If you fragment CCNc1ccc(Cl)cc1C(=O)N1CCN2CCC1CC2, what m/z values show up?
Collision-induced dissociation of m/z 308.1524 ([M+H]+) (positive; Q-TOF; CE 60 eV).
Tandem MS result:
102.0468 [2.3] = C8H6+
117.0581 [2.3] = C8H7N+
119.0737 [3.2] = C8H9N+
128.0507 [11.5] = C9H6N+
129.0579 [8.4] = C9H7N+
140.0270 [7.0] = C7H7ClN+
164.0269 [100.0] = C9H7ClN+
CCS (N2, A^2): 179.0
